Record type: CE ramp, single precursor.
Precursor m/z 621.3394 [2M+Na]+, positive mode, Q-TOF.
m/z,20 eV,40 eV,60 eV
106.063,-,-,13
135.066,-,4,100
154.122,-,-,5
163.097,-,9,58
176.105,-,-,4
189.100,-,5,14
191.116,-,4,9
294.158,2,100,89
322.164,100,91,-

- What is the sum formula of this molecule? C16H21N5O
- Name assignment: N-(cyclobutylmethyl)-4-(5-phenyl-2H-1,2,3,4-tetrazol-2-yl)butanamide
- Structure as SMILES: O=C(CCCn1nnc(-c2ccccc2)n1)NCC1CCC1
